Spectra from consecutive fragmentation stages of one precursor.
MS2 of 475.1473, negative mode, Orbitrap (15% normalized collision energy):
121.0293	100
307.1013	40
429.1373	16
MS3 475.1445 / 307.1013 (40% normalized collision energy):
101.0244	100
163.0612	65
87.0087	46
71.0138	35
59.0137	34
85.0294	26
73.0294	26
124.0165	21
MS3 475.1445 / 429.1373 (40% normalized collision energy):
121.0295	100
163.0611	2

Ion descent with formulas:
C20H27O13-, minus C8H8O4 gives C12H19O9-
C20H27O13-, minus CH2O2 gives C19H25O11-
Adduct	[M+HCOO]-
Formula	C19H26O11
Smiles	C1(O)C(COC(=O)c2ccccc2)OC(OC2COC(CO)C(O)C2O)C(O)C1O
